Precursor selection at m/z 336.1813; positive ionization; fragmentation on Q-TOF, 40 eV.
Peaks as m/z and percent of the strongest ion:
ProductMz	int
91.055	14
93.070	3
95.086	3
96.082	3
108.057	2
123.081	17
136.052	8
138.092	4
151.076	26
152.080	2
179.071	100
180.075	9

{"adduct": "[M+H]+", "formula": "C18H25NO5", "smiles": "COc1cc(C(=O)N2CCCC(CCC(=O)O)C2)cc(OC)c1C", "name": "3-[1-(3,5-dimethoxy-4-methylbenzoyl)piperidin-3-yl]propanoic acid"}
